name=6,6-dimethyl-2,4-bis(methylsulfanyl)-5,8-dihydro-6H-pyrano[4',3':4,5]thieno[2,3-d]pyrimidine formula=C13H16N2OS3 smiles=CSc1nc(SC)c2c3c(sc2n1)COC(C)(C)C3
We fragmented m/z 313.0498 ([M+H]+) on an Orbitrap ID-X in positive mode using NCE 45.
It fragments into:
- MINOR (≤ 5 %): 191.981 [C8H4N2S2+] 182.009 265.047 [C12H13N2OS2+] 175.033 149.029
- MODERATE (5–30 %): 222.028 [C10H10N2S2+] 313.050 [C13H17N2OS3+] 207.005 [C9H7N2S2+] 221.020 [C10H9N2S2+] 239.985 [C9H8N2S3+]
- MAJOR (> 30 %): 255.008 [C10H11N2S3+]
